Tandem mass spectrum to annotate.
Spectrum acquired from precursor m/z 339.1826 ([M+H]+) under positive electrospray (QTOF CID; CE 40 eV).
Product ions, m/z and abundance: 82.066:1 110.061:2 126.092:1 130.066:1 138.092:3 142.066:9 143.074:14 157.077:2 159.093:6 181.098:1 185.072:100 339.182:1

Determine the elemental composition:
C19H22N4O2
Can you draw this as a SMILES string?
CCc1noc(CC)c1CNC(=O)NCc1ccc2ncccc2c1
